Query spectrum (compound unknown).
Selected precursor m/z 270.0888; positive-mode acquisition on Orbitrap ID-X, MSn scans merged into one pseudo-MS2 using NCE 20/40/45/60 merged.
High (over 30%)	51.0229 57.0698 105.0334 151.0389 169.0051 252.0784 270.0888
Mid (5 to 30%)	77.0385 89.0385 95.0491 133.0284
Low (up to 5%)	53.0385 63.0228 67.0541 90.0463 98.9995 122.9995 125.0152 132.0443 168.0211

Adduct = [M+H]+
Neutral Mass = 269.0819
Precursor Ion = C13H17ClNO3+
Fragments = 252.0784 C13H15ClNO2+, 169.0051 C8H6ClO2+, 57.0698 C4H9+
Neutral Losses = H2O (water) to 252.0784
Diagnostic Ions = 125.0152 = chlorobenzyl; 105.0334 = benzoyl; 77.0385 = phenyl; 57.0698 = butyl cation
Formula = C13H16ClNO3
Rdbe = 6
Groups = carboxylic acid; amide; benzene ring; aryl chloride
Smiles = CC(C)(C)C(=O)NCc1ccc(Cl)c(C(=O)O)c1
